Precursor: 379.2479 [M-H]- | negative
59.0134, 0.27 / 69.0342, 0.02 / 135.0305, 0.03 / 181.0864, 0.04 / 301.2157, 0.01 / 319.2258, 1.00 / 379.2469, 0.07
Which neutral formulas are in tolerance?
C23H37FOS (+0.7 ppm), C20H38F2O2S (-2.3 ppm), C16H29FN10 (-2.3 ppm), C22H36O5 (-2.9 ppm); 13 CHNOPSFCl formulas within 5 ppm
What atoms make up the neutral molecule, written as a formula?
C22H36O5
Major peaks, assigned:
319.2258 C20H31O3-; 181.0864 C10H13O3-; 59.0134 C2H3O2-
Loss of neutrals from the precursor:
C2H4O2 (acetic acid) to 319.2258
Class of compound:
Diterpenoids
SMILES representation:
CC(=O)OC1C(O)C(C)=C(CCC(C)CC(=O)O)C2(C)CCCC(C)(C)C12
What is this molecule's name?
5-(4-acetyloxy-3-hydroxy-2,5,5,8a-tetramethyl-3,4,4a,6,7,8-hexahydronaphthalen-1-yl)-3-methylpentanoic acid
Instrument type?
Orbitrap ID-X
Energy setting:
NCE 30%
